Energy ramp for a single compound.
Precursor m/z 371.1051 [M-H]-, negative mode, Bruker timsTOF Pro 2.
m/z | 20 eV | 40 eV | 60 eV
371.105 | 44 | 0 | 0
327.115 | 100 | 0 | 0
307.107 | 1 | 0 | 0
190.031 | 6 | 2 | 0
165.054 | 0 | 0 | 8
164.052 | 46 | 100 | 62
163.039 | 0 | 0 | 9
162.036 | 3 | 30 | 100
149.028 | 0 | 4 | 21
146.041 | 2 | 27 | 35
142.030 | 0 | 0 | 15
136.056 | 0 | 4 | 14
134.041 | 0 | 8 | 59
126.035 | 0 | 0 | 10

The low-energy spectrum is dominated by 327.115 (C18H16FN2O3-), the high-energy spectrum by 162.036 (C9H5FNO-).
FRAGMENTS	327.115 C18H16FN2O3-, 164.052 C9H7FNO-, 162.036 C9H5FNO-, 149.028 C8H4FNO-, 146.041 C9H5FN-, 142.030 C9H4NO-, 136.056 C8H7FN-, 134.041 C8H5FN-
FORMULA	C19H17FN2O5
SMILES	N1C(=O)CC(C(=O)NCc2ccc(OC)c(C(=O)O)c2)c2ccc(F)cc21
NAME	5-{[(7-fluoro-2-oxo-1,2,3,4-tetrahydroquinolin-4-yl)formamido]methyl}-2-methoxybenzoic acid
